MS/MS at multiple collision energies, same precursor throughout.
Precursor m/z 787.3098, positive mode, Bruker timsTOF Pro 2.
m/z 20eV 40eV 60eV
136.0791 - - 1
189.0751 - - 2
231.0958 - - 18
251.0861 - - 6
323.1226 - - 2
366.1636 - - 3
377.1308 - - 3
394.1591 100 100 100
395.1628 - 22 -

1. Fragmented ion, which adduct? [2M+H]+
2. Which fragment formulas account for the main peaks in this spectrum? 231.0958 C13H15N2S+
3. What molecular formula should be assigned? C22H23N3O2S
4. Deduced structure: Cc1sc(NC(=O)C23CC4CC(C(=O)N2)C3C4)nc1-c1ccc2c(c1)CCC2
